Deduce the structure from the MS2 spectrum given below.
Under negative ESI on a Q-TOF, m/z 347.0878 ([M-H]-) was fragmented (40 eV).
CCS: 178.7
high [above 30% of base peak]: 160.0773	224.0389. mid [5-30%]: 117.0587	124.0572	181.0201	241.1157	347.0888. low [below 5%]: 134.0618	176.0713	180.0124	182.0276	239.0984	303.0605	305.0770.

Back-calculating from [M-H]-, 347.0878 + 1.0073 yields a neutral mass of 348.0951 Da.
Accurate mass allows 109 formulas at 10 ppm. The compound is C17H17FN2O3S (+2.0 ppm, 10 rings plus double bonds).
Explained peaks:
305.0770 C15H14FN2O2S-, loss of ketene (C2H2O)
224.0389 C10H10NO3S-, loss of C7H6FN
182.0276 C8H8NO2S-, loss of C9H8FNO
160.0773 C10H10NO-, loss of C7H6FNO2S
124.0572 C7H7FN-, loss of C10H9NO3S
117.0587 C8H7N-, loss of C9H9FNO3S
Identity: 1-acetyl-N-(4-fluoro-2-methylphenyl)-2,3-dihydro-1H-indole-6-sulfonamide, C17H17FN2O3S, structure CC(=O)N1CCc2ccc(S(=O)(=O)Nc3ccc(F)cc3C)cc21.
